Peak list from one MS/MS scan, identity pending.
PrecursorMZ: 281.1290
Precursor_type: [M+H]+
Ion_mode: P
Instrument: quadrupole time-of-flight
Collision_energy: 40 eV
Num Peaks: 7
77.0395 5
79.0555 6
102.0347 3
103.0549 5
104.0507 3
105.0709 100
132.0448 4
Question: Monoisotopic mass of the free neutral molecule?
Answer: 280.1212
Question: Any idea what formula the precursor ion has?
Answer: C17H17N2O2+
Question: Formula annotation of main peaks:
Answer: 132.0448 C8H6NO+, 105.0709 C8H9+, 103.0549 C8H7+, 79.0555 C6H7+, 77.0395 C6H5+
Question: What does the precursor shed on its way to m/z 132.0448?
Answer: C9H11NO
Question: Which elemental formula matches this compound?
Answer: C17H16N2O2
Question: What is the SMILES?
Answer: Cc1ccccc1CNC(=O)COc1ccc(C#N)cc1
